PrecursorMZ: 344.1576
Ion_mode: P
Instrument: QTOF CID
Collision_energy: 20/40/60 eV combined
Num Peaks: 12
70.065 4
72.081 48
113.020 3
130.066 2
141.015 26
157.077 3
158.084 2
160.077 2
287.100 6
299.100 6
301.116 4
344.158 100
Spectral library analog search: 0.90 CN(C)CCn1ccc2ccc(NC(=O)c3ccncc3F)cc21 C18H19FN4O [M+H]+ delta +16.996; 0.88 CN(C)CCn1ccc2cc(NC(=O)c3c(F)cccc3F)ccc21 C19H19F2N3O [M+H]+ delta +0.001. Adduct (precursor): [M+H]+. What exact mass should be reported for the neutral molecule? 343.1496. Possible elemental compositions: C16H20F3N3O2 (-1.3 ppm), C12H26ClN3O6 (-2.0 ppm), C19H19F2N3O (+2.1 ppm), C13H21N5O6 (+3.3 ppm), C13H29NO5S2 (+4.7 ppm); 49 CHNOPSFCl formulas within 10 ppm. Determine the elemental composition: C19H19F2N3O. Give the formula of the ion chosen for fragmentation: C19H20F2N3O+. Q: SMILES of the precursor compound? CN(C)CCn1ccc2ccc(NC(=O)c3c(F)cccc3F)cc21.
